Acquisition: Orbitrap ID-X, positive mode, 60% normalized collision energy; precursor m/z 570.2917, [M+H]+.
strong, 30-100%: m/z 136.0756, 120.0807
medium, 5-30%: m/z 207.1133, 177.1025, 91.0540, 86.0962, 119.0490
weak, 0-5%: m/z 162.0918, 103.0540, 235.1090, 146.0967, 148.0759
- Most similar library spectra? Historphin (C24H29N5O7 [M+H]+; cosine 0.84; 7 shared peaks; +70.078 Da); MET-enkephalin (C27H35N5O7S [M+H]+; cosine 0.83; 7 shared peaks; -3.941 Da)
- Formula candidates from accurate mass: C32H44ClN3O2S (+0.3 ppm), C29H39N5O7 (-0.9 ppm), C24H48ClN5O4S2 (+1.4 ppm), C29H45ClFN3O3S (-1.7 ppm); 160 CHNOPSFCl formulas within 5 ppm
- Elemental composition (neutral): C29H39N5O7
- Which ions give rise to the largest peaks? 207.1133 C11H15N2O2+, 177.1025 C10H13N2O+, 162.0918 C10H12NO+, 136.0756 C8H10NO+, 120.0807 C8H10N+, 119.0490 C8H7O+, 91.0540 C7H7+, 86.0962 C5H12N+
- Signature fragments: 136.0756 = tyrosine immonium, 120.0807 = phenylalanine immonium, 91.0540 = benzyl/tropylium, 86.0962 = leucine/isoleucine immonium
- What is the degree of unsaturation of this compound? 13
- Which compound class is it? Carboxylic acids and derivatives / Amino acids, peptides, and analogues
- Propose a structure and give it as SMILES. C(CC(C)C)(NC(=O)C(Cc1ccccc1)NC(=O)CNC(=O)C(C)NC(=O)C(N)Cc1ccc(O)cc1)C(=O)O
- Substance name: DADLE
